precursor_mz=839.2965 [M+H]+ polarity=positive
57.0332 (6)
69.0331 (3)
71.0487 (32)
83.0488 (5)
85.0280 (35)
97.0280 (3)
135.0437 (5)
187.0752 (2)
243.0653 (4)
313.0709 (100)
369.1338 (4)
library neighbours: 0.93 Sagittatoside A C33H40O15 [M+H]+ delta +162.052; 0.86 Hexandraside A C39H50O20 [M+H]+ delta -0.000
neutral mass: 838.2895
formula: C39H50O20
class: Phenylpropanoids and polyketides > Flavonoids > Flavonoid glycosides
np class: Shikimates and Phenylpropanoids / Flavonoids
smiles: COc1ccc(-c2oc3c(CC=C(C)C)c(OC4OC(CO)C(O)C(O)C4O)cc(O)c3c(=O)c2OC2OC(C)C(O)C(O)C2OC2OC(CO)C(O)C(O)C2O)cc1
name: Epimedin A
instrument: Orbitrap ID-X
collision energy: NCE 60%
